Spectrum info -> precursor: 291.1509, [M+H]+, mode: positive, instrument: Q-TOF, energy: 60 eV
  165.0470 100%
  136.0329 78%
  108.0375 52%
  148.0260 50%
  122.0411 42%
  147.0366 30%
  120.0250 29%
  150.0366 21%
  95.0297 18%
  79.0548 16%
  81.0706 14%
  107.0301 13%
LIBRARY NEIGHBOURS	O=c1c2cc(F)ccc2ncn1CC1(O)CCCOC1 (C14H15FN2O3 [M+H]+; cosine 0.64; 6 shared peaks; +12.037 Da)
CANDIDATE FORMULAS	C16H19FN2O2 (+2.0 ppm), C16H22N2OS (-5.7 ppm), C11H19F5N2O (+6.4 ppm), C9H16F2N8O (+7.3 ppm); 19 CHNOPSFCl formulas within 10 ppm
FORMULA	C16H19FN2O2
FRAGMENTS	165.0470 C8H6FN2O+; 147.0366 C8H4FN2+; 81.0706 C6H9+; 79.0548 C6H7+
SMILES	C1(C)(C)CC(n2ncc3cc(F)ccc3c2=O)C(C)(C)O1
